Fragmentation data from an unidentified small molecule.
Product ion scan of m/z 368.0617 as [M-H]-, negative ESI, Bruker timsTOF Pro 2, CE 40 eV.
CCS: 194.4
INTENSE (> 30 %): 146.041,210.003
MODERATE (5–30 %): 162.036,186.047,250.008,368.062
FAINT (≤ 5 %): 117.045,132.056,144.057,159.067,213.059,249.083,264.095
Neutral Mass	369.0696
Precursor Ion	C17H11FN5O2S-
Fragments	210.003 C9H5FNO2S-; 159.067 C8H7N4-; 146.041 C9H5FN-
Formula	C17H12FN5O2S
Rdbe	14
Groups	sulfonamide, benzene ring, pyridine, aryl fluoride
Smiles	O=S(=O)(Nc1ncn(-c2ccccc2)n1)c1cnc2ccc(F)cc2c1
Name	6-fluoro-N-(1-phenyl-1H-1,2,4-triazol-3-yl)quinoline-3-sulfonamide
